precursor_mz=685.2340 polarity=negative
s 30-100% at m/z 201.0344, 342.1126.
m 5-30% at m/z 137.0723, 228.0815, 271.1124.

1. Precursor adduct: [2M-H]-
2. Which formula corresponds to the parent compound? C14H21N3O5S
3. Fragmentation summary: 342.1126 C14H20N3O5S-; 271.1124 C12H19N2O3S-; 228.0815 C9H14N3O2S-; 137.0723 C7H9N2O-
4. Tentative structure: CC1(C)CCN(S(=O)(=O)c2cnn(C3CCOC3)c2)C1C(=O)O
5. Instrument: Bruker timsTOF Pro 2
6. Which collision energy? 60 eV
7. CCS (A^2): 241.8
